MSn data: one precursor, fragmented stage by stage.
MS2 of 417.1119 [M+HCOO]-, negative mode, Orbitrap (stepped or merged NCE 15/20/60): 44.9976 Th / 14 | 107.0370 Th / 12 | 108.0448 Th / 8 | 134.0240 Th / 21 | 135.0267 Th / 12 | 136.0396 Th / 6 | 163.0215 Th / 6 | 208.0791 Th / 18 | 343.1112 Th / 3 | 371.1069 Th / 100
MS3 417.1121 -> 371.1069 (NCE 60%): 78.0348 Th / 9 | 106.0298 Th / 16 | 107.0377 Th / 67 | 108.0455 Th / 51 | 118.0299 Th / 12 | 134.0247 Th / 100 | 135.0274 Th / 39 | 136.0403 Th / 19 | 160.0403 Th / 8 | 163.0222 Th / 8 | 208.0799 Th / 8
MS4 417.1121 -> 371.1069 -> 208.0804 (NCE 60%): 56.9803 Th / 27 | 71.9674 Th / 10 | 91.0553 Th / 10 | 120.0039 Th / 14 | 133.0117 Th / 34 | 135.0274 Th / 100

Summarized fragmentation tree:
C20H21N2O6S- -(CH2O2)-> C19H19N2O4S- -(C8H5NO3)-> C11H14NOS-
- What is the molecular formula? C19H20N2O4S
- Proposed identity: N5-(2H-1,3-BENZODIOXOL-5-YL)-N2,N2-DIMETHYL-4,5,6,7-TETRAHYDRO-1-BENZOTHIOPHENE-2,5-DICARBOXAMIDE
- Compound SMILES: CN(C)C(=O)c1cc2c(s1)CCC(C(=O)Nc1ccc3c(c1)OCO3)C2
